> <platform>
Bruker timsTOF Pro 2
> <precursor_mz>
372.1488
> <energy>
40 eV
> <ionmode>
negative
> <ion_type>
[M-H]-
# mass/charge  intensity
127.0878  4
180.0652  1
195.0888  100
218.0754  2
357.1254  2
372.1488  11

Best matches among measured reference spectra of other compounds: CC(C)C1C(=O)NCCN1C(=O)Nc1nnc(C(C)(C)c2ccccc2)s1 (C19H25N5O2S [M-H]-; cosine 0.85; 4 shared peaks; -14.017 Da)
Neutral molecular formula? C18H23N5O2S
Annotated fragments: 127.0878 C6H11N2O-
Which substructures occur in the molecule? lactam, urea, benzene ring, piperazine
SMILES: CC1C(=O)N(C)CCN1C(=O)Nc1nnc(C(C)(C)c2ccccc2)s1
